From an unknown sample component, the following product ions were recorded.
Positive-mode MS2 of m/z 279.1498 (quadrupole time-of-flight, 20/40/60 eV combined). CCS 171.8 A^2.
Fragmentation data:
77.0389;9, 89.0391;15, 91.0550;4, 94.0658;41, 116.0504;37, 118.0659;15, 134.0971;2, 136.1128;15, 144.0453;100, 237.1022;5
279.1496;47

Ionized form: [M+H]+
Give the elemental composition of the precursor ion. C18H19N2O+
Label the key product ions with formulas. 144.0453 C9H6NO+, 116.0504 C8H6N+, 94.0658 C6H8N+
How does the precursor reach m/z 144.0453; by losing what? C9H13N
Formula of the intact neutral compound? C18H18N2O
Functional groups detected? amide; benzene ring; indole
Compound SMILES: CC(C)c1ccc(NC(=O)c2c[nH]c3ccccc23)cc1
